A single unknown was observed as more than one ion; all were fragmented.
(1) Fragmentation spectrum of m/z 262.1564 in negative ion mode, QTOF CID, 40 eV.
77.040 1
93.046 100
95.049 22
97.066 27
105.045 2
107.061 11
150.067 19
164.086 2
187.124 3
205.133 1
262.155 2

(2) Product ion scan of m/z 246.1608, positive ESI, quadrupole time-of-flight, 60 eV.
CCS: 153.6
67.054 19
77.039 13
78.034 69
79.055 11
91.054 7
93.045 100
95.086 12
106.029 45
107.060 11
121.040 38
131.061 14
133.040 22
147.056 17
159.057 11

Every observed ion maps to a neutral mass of 263.1637 from 262.1564 as [M-H]-, 263.1641 from 246.1608 as [M+H-H2O]+.
1. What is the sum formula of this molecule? C14H21N3O2
2. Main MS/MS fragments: from the [M+H-H2O]+ precursor, 133.040 C7H5N2O+; 121.040 C6H5N2O+; 106.029 C6H4NO+; 93.045 C5H5N2+; 78.034 C5H4N+
3. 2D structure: CNC(=O)c1cccnc1NCC1(O)CCCCC1
